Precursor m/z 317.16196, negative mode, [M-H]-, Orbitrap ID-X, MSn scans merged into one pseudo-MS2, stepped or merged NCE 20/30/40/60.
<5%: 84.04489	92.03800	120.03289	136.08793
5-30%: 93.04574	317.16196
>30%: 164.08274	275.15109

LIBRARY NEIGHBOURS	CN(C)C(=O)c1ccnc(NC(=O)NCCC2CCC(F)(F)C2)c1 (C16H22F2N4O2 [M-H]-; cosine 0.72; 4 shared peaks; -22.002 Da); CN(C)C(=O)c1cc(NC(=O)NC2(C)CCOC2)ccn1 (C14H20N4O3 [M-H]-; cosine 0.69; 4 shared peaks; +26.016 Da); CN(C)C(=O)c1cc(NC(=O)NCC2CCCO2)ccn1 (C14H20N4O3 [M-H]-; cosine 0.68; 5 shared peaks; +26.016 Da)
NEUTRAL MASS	318.1692
FORMULA	C16H22N4O3
FRAGMENTS	275.15109 C14H19N4O2-; 164.08274 C8H10N3O-; 136.08793 C7H10N3-; 120.03289 C6H4N2O-; 93.04574 C5H5N2-
SMILES	C1C(C(=O)Nc2cc(C(=O)N(C)C)ccn2)CCCN1C(C)=O
